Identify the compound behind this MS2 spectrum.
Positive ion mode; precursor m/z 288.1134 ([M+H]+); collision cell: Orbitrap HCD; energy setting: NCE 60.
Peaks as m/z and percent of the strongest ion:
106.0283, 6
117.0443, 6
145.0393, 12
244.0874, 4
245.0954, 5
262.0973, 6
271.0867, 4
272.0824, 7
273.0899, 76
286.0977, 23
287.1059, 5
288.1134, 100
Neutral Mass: 287.1059
Precursor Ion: C18H14N3O+
Fragments: 273.0899 C17H11N3O+, 272.0824 C17H10N3O+, 262.0973 C16H12N3O+, 145.0393 C8H5N2O+, 117.0443 C7H5N2+
Neutral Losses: C2H2 (acetylene) to 262.0973
Formula: C18H13N3O
Rdbe: 14
Class: Organoheterocyclic compounds / Indoles and derivatives
Np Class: Alkaloids / Tryptophan alkaloids
Groups: benzene ring; pyridine; indole
Name: Parvine
Smiles: O=c1c2cnccc2cc2n1CCc1c-2[nH]c2ccccc12
Main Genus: Sarcocephalus
